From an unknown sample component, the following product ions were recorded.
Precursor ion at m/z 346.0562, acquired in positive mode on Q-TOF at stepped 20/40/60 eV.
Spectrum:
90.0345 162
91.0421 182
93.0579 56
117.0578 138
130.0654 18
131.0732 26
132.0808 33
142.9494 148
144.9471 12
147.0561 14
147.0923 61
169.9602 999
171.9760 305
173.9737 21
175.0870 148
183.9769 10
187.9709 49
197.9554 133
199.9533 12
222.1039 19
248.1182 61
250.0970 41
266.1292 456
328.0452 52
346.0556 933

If [M+H]+ is correct, the neutral compound is 346.0562 - 1.0073 = 345.0489 Da.
Allowing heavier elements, C16H16BrN3O fits at +3.6 ppm (RDBE 10).
MS2 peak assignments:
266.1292 C16H16N3O+, loss of hydrogen bromide (BrH)
197.9554 C7H5BrNO+, loss of C9H12N2
175.0870 C10H11N2O+, loss of C6H6BrN
171.9760 C6H7BrN+, loss of C10H10N2O
169.9602 C6H5BrN+, loss of C10H12N2O
147.0923 C9H11N2+, loss of C7H6BrNO
117.0578 C8H7N+, loss of C8H10BrN2O
91.0421 C6H5N+, loss of C10H12BrN2O
90.0345 C6H4N+, loss of C10H13BrN2O
Matched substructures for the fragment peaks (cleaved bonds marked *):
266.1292 *c1ccc(C)nc1C(=O)Nc1nccc(C)c1C1CC1
197.9554 *C(=O)c1nc(C)ccc1Br
175.0870 *C(=O)Nc1nccc(C)c1C1CC1
171.9760 *c1nc(C)ccc1Br
Solution: 3-bromo-N-(3-cyclopropyl-4-methylpyridin-2-yl)-6-methylpyridine-2-carboxamide (C16H16BrN3O), SMILES Cc1ccc(Br)c(C(=O)Nc2nccc(C)c2C2CC2)n1.
